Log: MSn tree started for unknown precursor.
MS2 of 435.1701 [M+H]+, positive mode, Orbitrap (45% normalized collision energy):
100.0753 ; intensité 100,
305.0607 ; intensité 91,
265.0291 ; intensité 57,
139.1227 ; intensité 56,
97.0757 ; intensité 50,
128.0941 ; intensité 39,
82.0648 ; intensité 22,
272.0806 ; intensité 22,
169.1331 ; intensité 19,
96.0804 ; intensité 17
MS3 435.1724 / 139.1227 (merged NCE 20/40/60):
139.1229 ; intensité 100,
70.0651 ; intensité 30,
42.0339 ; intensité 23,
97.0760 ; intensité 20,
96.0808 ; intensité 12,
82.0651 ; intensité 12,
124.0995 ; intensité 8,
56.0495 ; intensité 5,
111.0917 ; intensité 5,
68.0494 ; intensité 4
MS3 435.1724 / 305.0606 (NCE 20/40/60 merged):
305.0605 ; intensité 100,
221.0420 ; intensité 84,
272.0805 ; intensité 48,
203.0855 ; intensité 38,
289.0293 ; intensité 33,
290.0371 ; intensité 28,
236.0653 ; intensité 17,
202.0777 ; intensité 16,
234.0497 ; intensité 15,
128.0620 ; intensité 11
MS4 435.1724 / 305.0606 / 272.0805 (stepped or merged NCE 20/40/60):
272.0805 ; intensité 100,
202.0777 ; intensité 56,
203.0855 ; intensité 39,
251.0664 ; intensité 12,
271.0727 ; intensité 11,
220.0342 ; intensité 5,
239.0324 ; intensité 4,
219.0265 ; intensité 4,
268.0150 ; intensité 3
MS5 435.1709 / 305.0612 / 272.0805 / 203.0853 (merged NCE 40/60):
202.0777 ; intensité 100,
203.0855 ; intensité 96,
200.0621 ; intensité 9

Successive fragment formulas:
C23H26F3N2OS+, minus C15H11F3OS gives C8H15N2+
C23H26F3N2OS+, minus C6H14N2O gives C17H12F3S+, minus HS gives C17H11F3+
FORMULA	C23H25F3N2OS
SMILES	OCCN1CCN(CCC=C2c3ccccc3Sc3ccc(C(F)(F)F)cc32)CC1
NAME	Flupenthixol
